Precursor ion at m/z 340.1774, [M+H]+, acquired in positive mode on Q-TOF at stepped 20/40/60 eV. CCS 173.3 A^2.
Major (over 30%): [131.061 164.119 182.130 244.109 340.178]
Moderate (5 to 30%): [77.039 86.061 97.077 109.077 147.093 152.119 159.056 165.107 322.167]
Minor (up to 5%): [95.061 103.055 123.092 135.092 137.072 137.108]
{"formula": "C18H21N5O2", "smiles": "Cc1c(C2OCCC2NC(=O)Cc2ccc3cn[nH]c3c2)cnn1C"}
